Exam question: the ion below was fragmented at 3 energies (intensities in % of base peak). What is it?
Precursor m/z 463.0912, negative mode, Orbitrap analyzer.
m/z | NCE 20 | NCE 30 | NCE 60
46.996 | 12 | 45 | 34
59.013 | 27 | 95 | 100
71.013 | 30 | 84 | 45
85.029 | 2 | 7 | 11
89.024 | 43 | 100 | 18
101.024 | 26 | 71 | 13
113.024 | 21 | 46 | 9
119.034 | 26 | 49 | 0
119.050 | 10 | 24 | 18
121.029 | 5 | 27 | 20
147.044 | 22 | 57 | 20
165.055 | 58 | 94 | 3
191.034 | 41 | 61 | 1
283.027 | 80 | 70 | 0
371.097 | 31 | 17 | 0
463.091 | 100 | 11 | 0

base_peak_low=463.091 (C18H23O12S-); base_peak_high=59.013 (C2H3O2-)
1. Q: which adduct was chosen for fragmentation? [M-H]-
2. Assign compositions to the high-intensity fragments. 371.097 C16H19O10-; 283.027 C12H11O6S-; 191.034 C10H7O4-; 165.055 C9H9O3-; 147.044 C9H7O2-; 121.029 C7H5O2-; 119.050 C8H7O-; 119.034 C4H7O4-
3. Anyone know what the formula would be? C18H24O12S
4. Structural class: Prenol lipids
5. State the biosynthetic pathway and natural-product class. Terpenoids / Monoterpenoids / Iridoids monoterpenoids
6. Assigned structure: CSC(=O)OCC1=CC(O)C2C(C(=O)O)=COC(OC3OC(CO)C(O)C(O)C3O)C12
7. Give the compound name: paederosidic acid
8. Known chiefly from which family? Rubiaceae
